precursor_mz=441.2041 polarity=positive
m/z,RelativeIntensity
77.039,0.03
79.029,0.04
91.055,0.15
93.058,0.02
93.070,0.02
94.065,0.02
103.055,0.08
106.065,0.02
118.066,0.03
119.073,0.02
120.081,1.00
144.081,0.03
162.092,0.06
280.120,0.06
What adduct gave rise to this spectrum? [M+H]+. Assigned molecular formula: C25H24N6O2. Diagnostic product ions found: 91.055 = benzyl/tropylium; 77.039 = phenyl. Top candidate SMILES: N(C(C)=O)c1cccc(C(C)N(Cc2ccccc2)C(=O)c2ccc(-n3ccnc3)nn2)c1. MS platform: Bruker timsTOF Pro 2. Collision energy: 60 eV. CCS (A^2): 206.1.
